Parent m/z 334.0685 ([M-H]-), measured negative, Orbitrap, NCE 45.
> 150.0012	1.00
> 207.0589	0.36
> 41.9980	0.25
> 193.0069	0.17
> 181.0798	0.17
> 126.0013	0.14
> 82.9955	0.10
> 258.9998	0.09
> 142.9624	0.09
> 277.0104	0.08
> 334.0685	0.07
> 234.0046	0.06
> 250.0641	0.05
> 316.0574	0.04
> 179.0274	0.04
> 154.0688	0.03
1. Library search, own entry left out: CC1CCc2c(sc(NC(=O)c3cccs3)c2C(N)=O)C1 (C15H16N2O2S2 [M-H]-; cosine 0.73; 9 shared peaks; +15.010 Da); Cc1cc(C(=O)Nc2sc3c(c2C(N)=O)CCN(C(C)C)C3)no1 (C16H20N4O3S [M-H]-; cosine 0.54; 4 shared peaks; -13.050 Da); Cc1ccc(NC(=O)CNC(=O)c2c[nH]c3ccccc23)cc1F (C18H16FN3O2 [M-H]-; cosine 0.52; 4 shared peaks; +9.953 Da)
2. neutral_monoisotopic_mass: 335.0762
3. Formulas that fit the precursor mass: C15H17N3O2S2 (-1.3 ppm), C8H19Cl2N5O5 (-1.6 ppm), C7H19ClFN7OS2 (-2.2 ppm), C15H12ClF2N5 (+2.5 ppm), C17H12F3NO3 (-3.4 ppm); 43 CHNOPSFCl formulas within 5 ppm
4. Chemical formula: C15H17N3O2S2
5. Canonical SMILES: CCN1CCc2c(sc(NC(=O)c3cccs3)c2C(N)=O)C1
